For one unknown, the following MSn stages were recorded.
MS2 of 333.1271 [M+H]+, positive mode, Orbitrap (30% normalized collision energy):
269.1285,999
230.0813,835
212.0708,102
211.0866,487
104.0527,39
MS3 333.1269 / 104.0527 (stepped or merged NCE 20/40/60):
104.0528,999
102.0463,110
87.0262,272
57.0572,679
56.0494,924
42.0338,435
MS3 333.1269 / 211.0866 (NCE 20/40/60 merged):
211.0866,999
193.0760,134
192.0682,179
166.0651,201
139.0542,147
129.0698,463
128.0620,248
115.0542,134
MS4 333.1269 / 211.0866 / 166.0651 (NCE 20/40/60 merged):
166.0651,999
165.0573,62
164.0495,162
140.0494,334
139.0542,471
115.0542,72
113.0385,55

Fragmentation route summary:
C17H21N2O3S+, minus C13H11NO3 gives C4H10NS+
C17H21N2O3S+, minus C4H10O2S gives C13H11N2O+, minus CH3NO gives C12H8N+
Write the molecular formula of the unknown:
C17H20N2O3S
What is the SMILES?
Cc1[nH]c(=O)c(C(=O)NC(C)C[S+](C)[O-])cc1-c1ccccc1
